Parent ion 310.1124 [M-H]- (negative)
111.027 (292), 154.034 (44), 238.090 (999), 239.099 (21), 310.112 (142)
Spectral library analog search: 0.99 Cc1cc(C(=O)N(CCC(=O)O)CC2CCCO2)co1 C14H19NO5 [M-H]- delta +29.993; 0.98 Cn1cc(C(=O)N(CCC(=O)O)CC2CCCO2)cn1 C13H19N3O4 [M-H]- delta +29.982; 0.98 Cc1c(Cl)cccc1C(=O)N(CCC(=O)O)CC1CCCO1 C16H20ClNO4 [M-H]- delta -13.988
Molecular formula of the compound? C15H21NO4S
Q: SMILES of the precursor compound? Cc1cc(C(=O)N(CCC(=O)O)CC2CCCO2)c(C)s1
Instrument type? Bruker timsTOF Pro 2
Which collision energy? 20/40/60 eV combined
CCS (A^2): 178.4
